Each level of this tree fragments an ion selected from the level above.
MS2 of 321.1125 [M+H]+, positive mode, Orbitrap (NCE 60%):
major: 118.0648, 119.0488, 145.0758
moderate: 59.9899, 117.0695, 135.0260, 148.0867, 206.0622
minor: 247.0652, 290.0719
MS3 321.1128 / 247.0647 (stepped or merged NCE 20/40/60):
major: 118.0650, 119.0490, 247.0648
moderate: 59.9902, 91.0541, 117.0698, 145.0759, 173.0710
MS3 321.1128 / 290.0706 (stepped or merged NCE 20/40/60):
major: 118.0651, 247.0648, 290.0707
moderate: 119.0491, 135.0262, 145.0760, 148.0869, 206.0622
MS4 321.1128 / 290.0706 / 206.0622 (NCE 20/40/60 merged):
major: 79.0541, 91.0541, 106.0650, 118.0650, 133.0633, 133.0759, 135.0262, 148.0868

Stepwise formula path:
C13H17N6O2S+, minus C2H6N2O gives C11H11N4OS+
C13H17N6O2S+, minus CH5N gives C12H12N5O2S+, minus C3H2NO2 gives C9H10N4S+
{"formula": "C13H16N6O2S", "smiles": "CNC(=O)NC(=O)CSc1nnc(-c2ccc(C)cc2)n1N"}
